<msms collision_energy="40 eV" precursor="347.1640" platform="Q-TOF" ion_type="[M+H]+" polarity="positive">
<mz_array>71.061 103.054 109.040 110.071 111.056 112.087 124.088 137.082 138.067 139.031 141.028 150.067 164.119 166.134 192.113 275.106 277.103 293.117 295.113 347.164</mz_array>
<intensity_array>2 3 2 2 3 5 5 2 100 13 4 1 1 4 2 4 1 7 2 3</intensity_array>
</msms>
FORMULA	C18H23ClN4O
SMILES	Cc1nn(C)c(N)c1C(=O)N(CCc1ccc(Cl)cc1)CC1CC1
